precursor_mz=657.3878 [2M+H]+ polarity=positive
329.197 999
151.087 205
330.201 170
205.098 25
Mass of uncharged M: 328.1899
Formula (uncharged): C18H24N4O2
Index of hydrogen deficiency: 9
Any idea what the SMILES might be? CCn1nc(C)c(C(=O)N2CCC(c3cccnc3OC)C2)c1C
MS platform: Bruker timsTOF Pro 2
Collision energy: 40 eV
CCS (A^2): 261.6
